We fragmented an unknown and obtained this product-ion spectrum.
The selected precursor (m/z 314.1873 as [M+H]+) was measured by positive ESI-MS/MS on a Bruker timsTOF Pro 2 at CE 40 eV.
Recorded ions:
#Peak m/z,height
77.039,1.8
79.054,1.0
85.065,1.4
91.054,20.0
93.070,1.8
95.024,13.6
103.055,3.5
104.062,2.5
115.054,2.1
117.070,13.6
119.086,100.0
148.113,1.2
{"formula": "C18H23N3O2", "smiles": "Cc1ccc(CCN(CC2CCCO2)C(=O)c2cc[nH]n2)cc1"}
